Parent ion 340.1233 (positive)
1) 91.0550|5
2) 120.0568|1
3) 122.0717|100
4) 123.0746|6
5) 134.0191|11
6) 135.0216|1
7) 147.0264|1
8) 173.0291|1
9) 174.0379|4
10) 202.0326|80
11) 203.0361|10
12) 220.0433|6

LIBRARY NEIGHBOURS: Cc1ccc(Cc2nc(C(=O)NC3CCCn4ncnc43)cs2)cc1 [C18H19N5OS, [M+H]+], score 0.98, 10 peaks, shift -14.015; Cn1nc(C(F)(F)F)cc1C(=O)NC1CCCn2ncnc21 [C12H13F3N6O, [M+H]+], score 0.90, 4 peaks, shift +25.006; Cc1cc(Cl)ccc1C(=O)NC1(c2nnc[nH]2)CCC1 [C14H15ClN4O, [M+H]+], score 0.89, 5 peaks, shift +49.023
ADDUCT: [M+H]+
NEUTRAL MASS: 339.1154
FORMULA: C17H17N5OS
PRECURSOR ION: C17H18N5OS+
SMILES: O=C(NC1CCCn2ncnc21)c1csc(Cc2ccccc2)n1
INSTRUMENT: Bruker timsTOF Pro 2
COLLISION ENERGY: 40 eV
CCS: 184.9
